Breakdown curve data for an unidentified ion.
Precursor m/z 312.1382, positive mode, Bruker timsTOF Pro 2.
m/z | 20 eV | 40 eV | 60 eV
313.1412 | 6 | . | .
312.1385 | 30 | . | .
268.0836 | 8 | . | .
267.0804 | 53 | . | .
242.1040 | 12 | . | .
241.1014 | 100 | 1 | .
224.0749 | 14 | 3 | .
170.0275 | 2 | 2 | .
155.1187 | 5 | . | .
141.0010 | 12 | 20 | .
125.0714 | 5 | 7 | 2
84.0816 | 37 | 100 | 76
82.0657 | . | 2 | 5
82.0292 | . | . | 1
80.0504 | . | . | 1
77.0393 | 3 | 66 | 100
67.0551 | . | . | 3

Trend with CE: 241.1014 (C11H17N2O2S+) dominant early, 77.0393 (C6H5+) dominant late.
Question: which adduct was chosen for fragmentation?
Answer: [M+H]+
Question: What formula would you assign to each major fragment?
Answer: 267.0804 C12H15N2O3S+, 241.1014 C11H17N2O2S+, 224.0749 C11H14NO2S+, 141.0010 C6H5O2S+, 84.0816 C5H10N+, 77.0393 C6H5+
Question: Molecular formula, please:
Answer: C14H21N3O3S
Question: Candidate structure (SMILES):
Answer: c1(S(=O)(=O)NC2CCCN(C(=O)NCC)C2)ccccc1
